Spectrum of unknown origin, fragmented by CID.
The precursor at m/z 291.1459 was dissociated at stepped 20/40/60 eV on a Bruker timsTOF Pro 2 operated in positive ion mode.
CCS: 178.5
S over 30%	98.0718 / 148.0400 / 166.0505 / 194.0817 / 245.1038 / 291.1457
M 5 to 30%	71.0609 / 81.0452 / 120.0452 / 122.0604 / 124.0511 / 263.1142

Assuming [M+H]+, subtracting the adduct gives 291.1459 - 1.0073 = 290.1386 Da for the neutral.
10 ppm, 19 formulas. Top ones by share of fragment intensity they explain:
C14H18N4O3 +2.5 ppm, 100%
C9H19ClN8O +5.5 ppm, 97%
C8H19N8O2P +6.1 ppm, 91%
We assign C14H18N4O3, which fits the MS/MS peaks best (+2.5 ppm; RDBE = 8).
Formulas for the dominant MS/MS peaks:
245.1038 C12H13N4O2+, loss of ethanol (C2H6O)
194.0817 C10H12NO3+, loss of C4H7N3
166.0505 C8H8NO3+, loss of C6H11N3
148.0400 C8H6NO2+, loss of C6H13N3O
124.0511 C5H6N3O+, loss of C9H13NO2
120.0452 C7H6NO+, loss of C7H13N3O2
98.0718 C4H8N3+, loss of C10H11NO3
Identified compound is ethyl 2,4-dimethyl-5-[(1-methyl-1H-pyrazol-4-yl)carbamoyl]-1H-pyrrole-3-carboxylate; C14H18N4O3; c1(C(=O)OCC)c(C)[nH]c(C(=O)Nc2cnn(C)c2)c1C
